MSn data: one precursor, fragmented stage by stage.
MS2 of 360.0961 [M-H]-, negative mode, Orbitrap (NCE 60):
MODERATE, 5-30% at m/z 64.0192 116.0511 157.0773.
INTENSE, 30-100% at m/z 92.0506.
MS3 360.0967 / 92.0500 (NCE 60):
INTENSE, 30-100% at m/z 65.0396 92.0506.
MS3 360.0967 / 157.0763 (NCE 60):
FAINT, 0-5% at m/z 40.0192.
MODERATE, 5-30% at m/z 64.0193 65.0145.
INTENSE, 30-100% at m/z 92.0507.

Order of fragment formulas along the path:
C18H13F3N3O2-, minus C12H7F3N2O2 gives C6H6N-
C18H13F3N3O2-, minus C8H4F3NO2 gives C10H9N2-
FORMULA: C18H14F3N3O2
NAME: N-[4-(difluoromethoxy)-3-fluorophenyl]-5-methyl-1-phenyl-1H-pyrazole-3-carboxamide
SMILES: Cc1cc(C(=O)Nc2ccc(OC(F)F)c(F)c2)nn1-c1ccccc1
